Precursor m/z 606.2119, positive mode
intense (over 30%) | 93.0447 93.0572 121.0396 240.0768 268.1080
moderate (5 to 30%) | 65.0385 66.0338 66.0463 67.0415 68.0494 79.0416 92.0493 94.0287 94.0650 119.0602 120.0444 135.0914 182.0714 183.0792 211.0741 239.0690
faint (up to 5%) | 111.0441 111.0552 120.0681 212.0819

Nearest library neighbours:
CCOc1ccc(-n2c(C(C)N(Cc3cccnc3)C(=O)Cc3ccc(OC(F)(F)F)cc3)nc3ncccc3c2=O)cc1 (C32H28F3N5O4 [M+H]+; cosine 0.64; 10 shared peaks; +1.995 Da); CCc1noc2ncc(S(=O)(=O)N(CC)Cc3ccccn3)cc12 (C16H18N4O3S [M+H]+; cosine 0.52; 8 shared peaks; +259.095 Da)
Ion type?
[M+H]+
Exact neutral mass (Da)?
605.2050
Best-fit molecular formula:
C32H27F4N5O3
Major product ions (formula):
268.1080 C15H14N3O2+; 240.0768 C13H10N3O2+; 135.0914 C8H11N2+
What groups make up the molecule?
amide, benzene ring, pyridine, pyrimidine, trifluoromethyl, aryl fluoride
Inferred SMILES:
CC(c1nc2ncccc2c(=O)n1-c1ccc(OCC)cc1)N(Cc1cccnc1)C(=O)Cc1ccc(F)c(C(F)(F)F)c1
MS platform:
Orbitrap ID-X, MSn scans merged into one pseudo-MS2
Energy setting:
NCE 20/30/40/60 merged
